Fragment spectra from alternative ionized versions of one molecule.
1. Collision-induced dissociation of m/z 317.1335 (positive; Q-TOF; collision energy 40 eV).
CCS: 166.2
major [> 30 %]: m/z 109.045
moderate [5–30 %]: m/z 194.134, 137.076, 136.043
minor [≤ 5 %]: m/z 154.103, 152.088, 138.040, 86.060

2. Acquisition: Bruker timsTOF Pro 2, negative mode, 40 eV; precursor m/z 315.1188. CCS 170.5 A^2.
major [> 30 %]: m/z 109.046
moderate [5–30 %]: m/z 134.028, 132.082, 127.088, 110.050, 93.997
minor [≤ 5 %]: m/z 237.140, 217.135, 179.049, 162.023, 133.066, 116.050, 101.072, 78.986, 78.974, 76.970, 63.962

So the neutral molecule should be 316.1262 from 317.1335 as [M+H]+; 316.1261 from 315.1188 as [M-H]-.
- What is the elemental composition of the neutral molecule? C14H21FN2O3S
- Top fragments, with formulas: from the [M+H]+ precursor, 194.134 C12H17FN+, 137.076 C9H10F+, 136.043 C4H10NO2S+, 109.045 C7H6F+, 86.060 C4H8NO+
- Structure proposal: CC(Cc1ccccc1F)NC(=O)C(C)(C)NS(C)(=O)=O
